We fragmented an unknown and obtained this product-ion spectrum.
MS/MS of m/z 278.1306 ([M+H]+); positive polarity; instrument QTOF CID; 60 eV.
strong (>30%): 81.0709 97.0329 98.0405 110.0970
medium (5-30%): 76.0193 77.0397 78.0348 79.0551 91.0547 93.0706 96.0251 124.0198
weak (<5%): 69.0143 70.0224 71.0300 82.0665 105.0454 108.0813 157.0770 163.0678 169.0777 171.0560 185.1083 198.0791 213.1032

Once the [M+H]+ adduct is accounted for, M = 278.1306 - 1.0073 = 277.1233 Da.
Candidates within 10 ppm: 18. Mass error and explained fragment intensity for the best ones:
C7H16FN9S -0.1 ppm, 99%
C11H17F2N3O3 -1.7 ppm, 98%
C14H16FN3O2 +2.4 ppm, 100%
C9H17ClFN7 +5.5 ppm, 98%
C7H13F2N9O +8.0 ppm, 100%
Spectrum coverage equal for C14H16FN3O2 and C7H13F2N9O. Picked C14H16FN3O2, +2.4 ppm, RDBE 8.
Explaining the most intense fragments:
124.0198 C6H3FNO+, loss of C8H14N2O
110.0970 C7H12N+, loss of C7H5FN2O2
98.0405 C5H5FN+, loss of C9H12N2O2
97.0329 C5H4FN+, loss of C9H13N2O2
96.0251 C5H3FN+, loss of C9H14N2O2
91.0547 C7H7+, loss of C7H10FN3O2
81.0709 C6H9+, loss of C8H8FN3O2
Conclusion: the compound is NC(=O)C1C2CCCC2CN1C(=O)c1ccncc1F, formula C14H16FN3O2.
